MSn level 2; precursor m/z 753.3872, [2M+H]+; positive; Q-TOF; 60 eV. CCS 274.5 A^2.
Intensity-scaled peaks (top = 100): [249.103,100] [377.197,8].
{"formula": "C22H24N4O2", "fragments": "377.197 C22H25N4O2+; 249.103 C16H13N2O+", "rdbe": "13", "smiles": "Cc1ccc(C)c(-n2cnc3cc(C(=O)N4CCNC(=O)CC4C)ccc32)c1"}
